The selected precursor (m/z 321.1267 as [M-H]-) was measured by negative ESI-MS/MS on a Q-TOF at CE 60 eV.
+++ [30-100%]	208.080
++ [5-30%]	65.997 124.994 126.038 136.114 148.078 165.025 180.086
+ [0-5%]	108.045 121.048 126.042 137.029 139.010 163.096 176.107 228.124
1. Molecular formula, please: C16H22N2O3S
2. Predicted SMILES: C(C)Cc1ncc(C(=O)N2C(C(=O)O)CC3CCCCC32)s1
